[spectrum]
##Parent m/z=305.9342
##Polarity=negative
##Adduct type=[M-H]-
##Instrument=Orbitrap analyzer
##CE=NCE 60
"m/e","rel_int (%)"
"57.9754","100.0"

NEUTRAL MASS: 306.9415
FORMULA: C11H6BrN3OS
GROUPS: nitrile, benzene ring, pyrimidine, aryl bromide
SMILES: N#Cc1c(-c2ccc(Br)cc2)[nH]c(=S)[nH]c1=O
